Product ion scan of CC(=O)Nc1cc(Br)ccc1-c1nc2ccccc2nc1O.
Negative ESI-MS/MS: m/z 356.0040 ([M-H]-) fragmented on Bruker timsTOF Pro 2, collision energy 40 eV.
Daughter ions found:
mass	RA	Annotation
78.918	5	Br-
285.998	3	C13H9BrN3-
295.983	100	C14H7BrN3-
313.993	11	C14H9BrN3O-
